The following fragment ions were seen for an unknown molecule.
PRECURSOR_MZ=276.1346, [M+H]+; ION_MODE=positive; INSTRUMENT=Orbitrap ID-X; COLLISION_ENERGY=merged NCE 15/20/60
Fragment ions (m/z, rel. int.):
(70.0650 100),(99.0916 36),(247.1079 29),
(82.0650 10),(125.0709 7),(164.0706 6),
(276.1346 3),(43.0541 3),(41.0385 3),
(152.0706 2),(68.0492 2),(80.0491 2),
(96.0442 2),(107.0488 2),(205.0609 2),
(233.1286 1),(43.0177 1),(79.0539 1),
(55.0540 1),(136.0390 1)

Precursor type [M+H]+; M(neutral) = 276.1346 - 1.0073 = 275.1273 Da.
At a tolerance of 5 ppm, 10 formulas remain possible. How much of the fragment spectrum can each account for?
C14H17N3O3 +1.2 ppm, 100%
C12H19F2N3S +2.0 ppm, 89%
C11H18FN3O4 -2.9 ppm, 81%
C9H18ClN7O +4.3 ppm, 80%
C8H18N7O2P +5.0 ppm, 85%
Peak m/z 125.0709 is consistent with C6H9N2O+, a subformula of C14H17N3O3 but not of C12H19F2N3S.
Top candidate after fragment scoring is C14H17N3O3 at +1.2 ppm with RDBE 8.
Product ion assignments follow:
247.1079 C13H15N2O3+, loss of CH3N
164.0706 C9H10NO2+, loss of C5H8N2O
125.0709 C6H9N2O+, loss of C8H9NO2
99.0916 C5H11N2+, loss of C9H7NO3
82.0650 C5H8N+, loss of C9H10N2O3
70.0650 C4H8N+, loss of C10H10N2O3; pyrrolinium (proline/pyrrolidine immonium)
43.0541 C3H7+, loss of C11H11N3O3
Annotation: O=C(Nc1cccc2c1OCCO2)NC1C2CNCC21, C14H17N3O3
